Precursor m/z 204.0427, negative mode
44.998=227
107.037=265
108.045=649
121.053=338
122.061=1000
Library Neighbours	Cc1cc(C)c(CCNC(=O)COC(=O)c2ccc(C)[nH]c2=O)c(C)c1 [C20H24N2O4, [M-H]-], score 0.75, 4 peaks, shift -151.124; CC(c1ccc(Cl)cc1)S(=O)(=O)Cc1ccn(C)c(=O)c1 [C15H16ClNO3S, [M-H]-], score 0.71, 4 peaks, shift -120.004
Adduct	[M+Cl]-
Neutral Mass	169.0739
Candidate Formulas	C6H13F2NS (-2.2 ppm), C8H11NO3 (-3.5 ppm)
Formula	C8H11NO3
Precursor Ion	C8H11ClNO3-
Fragments	122.061 C7H8NO-, 121.053 C7H7NO-, 108.045 C6H6NO-
Class	Organoheterocyclic compounds > Pyridines and derivatives > Pyridoxines
Np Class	Alkaloids / Nicotinic acid alkaloids / Pyridine alkaloids
Name	pyridoxine
Smiles	Cc1ncc(CO)c(CO)c1O
Reported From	Homo sapiens, Escherichia coli
Instrument	Orbitrap ID-X
Collision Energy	60% (normalized)
